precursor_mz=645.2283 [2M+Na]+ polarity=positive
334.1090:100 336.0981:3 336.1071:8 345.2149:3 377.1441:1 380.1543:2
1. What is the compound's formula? C15H21NO4S
2. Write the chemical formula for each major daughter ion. 334.1090 C15H21NNaO4S+
3. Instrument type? Bruker timsTOF Pro 2
4. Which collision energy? stepped 20/40/60 eV
5. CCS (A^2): 266.4
